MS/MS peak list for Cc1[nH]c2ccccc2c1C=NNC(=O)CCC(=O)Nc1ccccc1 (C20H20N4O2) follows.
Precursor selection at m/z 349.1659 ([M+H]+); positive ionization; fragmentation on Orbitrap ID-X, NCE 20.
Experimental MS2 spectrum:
Big peaks (> 30 %): m/z 256.108
Mid-size peaks (5–30 %): m/z 157.076; 174.103; 176.071
Small peaks (≤ 5 %): m/z 349.166
